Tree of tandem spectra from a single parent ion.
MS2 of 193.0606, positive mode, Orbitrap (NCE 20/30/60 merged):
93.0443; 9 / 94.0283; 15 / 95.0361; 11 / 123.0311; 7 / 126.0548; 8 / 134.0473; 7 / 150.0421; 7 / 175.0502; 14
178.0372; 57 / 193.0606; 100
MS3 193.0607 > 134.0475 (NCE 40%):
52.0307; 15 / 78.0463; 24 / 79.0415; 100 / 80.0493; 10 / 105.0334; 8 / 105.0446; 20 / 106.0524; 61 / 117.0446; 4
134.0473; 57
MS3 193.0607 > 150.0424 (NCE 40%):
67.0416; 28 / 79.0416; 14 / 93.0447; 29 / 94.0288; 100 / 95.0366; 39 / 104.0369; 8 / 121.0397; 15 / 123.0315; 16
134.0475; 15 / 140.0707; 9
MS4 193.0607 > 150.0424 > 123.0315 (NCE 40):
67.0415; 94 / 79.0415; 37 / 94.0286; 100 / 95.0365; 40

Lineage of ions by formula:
C9H9N2O3+ -(C2H3O2)-> C7H6N2O+
C9H9N2O3+ -(C2H3O)-> C7H6N2O2+ -(CHN)-> C6H5NO2+
{"adduct": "[M+H]+", "formula": "C9H8N2O3", "smiles": "COc1cccc2c(C(=O)O)cnn12", "name": "7-Methoxypyrazolo[1,5-a]pyridine-3-carboxylic acid"}
